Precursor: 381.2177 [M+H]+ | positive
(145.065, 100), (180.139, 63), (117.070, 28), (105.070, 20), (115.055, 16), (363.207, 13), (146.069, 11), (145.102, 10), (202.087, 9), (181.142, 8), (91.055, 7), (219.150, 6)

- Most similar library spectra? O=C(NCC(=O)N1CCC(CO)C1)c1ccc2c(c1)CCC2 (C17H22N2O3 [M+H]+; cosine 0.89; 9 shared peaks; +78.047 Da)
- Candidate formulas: C23H28N2O3 (+1.1 ppm), C20H35ClF2S (-3.1 ppm), C17H30F2N2O5 (-4.9 ppm), C18H34FO5P (-6.2 ppm); 53 CHNOPSFCl formulas within 10 ppm
- Which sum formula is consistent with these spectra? C23H28N2O3
- Which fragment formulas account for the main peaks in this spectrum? 180.139 C11H18NO+; 145.065 C10H9O+; 117.070 C9H9+; 115.055 C9H7+; 105.070 C8H9+
- Degrees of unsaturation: 11
- Report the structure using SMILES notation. Cc1ccc(CC(CO)CNC(=O)CNC(=O)c2ccc3c(c2)CCC3)cc1
- Which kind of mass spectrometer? Bruker timsTOF Pro 2
- CE: 20/40/60 eV combined
- CCS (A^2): 202.2
